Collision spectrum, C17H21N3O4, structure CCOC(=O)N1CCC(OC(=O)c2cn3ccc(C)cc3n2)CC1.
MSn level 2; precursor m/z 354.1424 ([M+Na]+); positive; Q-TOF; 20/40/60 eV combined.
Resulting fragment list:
84.082 | 2%
91.053 | 4%
121.067 | 3%
155.058 | 35%
181.037 | 3%
199.049 | 100%
227.071 | 4%
227.077 | 2%
227.081 | 3%
264.102 | 3%
264.111 | 14%
306.087 | 2%
310.149 | 2%
354.143 | 82%
Ion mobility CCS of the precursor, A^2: 180.3
